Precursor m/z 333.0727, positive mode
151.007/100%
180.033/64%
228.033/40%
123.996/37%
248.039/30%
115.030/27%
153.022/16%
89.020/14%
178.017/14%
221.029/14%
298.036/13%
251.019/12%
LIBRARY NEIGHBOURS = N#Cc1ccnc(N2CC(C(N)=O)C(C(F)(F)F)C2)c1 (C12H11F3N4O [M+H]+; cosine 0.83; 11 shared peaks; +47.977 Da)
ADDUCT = [M+H]+
CANDIDATE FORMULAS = C13H12ClF3N4O (+0.8 ppm), C10H18FO9P (-5.5 ppm), C13H15ClF2N4S (-6.0 ppm); 98 CHNOPSFCl formulas within 10 ppm
FORMULA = C13H12ClF3N4O
SMILES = c1nc(N2CC(C(N)=O)C(C(F)(F)F)C2)c(C#N)c(C)c1Cl
NAME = (3S,4S)-1-(5-chloro-3-cyano-4-methylpyridin-2-yl)-4-(trifluoromethyl)pyrrolidine-3-carboxamide
INSTRUMENT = Bruker timsTOF Pro 2
COLLISION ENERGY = 60 eV
CCS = 165.8
